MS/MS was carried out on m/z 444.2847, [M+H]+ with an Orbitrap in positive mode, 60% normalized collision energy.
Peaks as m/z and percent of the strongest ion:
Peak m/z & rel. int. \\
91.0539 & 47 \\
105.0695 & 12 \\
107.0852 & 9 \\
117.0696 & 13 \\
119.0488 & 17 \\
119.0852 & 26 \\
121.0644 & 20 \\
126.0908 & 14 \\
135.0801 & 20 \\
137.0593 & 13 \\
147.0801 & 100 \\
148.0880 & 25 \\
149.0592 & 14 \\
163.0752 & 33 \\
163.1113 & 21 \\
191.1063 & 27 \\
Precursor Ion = C25H38N3O4+
Diagnostic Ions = 91.0539 = benzyl/tropylium
Formula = C25H37N3O4
Rdbe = 9
Smiles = CCOc1cc2c(cc1CNC(=O)N1CCC(CC(=O)NC3CCCC3)CC1)OC(C)C2
